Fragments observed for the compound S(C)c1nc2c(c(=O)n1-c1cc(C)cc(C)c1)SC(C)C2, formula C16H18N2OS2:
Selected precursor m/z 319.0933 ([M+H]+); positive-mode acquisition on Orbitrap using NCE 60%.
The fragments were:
132.080 100
178.068 74
175.045 47
163.045 44
105.069 43 C8H9+
68.049 33
123.080 20
157.001 17
97.010 17
271.089 15 C15H15N2OS+
176.052 15
112.021 14
131.072 13
243.094 12 C14H15N2S+
79.054 11
228.071 8 C13H12N2S+
